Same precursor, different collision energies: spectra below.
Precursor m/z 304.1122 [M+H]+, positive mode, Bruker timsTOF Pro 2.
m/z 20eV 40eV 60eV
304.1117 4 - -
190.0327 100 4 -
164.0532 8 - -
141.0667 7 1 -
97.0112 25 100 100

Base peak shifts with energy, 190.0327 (C10H8NOS+) first, then 97.0112 (C5H5S+) at the top of the ramp.
Label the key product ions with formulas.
190.0327 C10H8NOS+, 97.0112 C5H5S+
Give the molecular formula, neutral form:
C15H17N3O2S
SMILES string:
O=C(NC1CCCNC1=O)c1cccn1Cc1cccs1
